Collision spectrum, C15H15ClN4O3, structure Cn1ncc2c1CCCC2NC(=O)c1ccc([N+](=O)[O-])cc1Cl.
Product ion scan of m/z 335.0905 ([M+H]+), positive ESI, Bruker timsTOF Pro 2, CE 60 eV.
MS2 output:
  135.092 : 100 = C8H11N2+
  94.066 : 29 = C6H8N+
  137.987 : 23
  120.069 : 18
  93.057 : 17 = C6H7N+
  119.061 : 13 = C7H7N2+
  125.987 : 11
  77.039 : 11 = C6H5+
  95.061 : 11 = C5H7N2+
  133.077 : 9 = C8H9N2+
  108.081 : 9 = C7H10N+
  91.055 : 9
  109.992 : 8 = C6H3Cl+
  80.050 : 7 = C5H6N+
  106.066 : 7 = C7H8N+
  107.062 : 3
  92.050 : 3 = C6H6N+
  105.045 : 3 = C6H5N2+
  118.066 : 3 = C8H8N+
  117.058 : 3 = C8H7N+
CCS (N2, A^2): 181.0
